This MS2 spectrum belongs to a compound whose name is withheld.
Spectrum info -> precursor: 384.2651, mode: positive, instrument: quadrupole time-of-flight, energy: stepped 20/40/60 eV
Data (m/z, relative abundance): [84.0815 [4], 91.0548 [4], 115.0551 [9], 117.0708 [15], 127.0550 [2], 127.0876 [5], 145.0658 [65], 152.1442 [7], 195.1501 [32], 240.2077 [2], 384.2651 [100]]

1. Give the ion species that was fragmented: [M+H]+
2. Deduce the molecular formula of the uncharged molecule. C23H33N3O2
3. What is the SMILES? CCN(C(=O)NC1CCN(C2CCCC2)CC1)C(C)c1cc2ccccc2o1
